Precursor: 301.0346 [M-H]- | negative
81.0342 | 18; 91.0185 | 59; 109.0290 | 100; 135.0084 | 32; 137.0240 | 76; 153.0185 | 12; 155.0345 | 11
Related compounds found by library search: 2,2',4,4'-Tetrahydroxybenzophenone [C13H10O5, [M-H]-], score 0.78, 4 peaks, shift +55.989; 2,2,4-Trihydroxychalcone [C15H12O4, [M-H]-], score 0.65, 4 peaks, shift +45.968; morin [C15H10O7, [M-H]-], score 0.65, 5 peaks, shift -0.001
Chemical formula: C15H10O7
Precursor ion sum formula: C15H9O7-
Likely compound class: Flavonoids / Flavones
Enter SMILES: O=c1c(O)c(-c2cc(O)c(O)c(O)c2)oc2cc(O)ccc12
Molecule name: Robinetin
Natural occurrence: Robinia pseudoacacia, Intsia palembanica, Gliricidia sepium, Acacia mearnsii and others
Which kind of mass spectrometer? Orbitrap ID-X
Energy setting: NCE 60
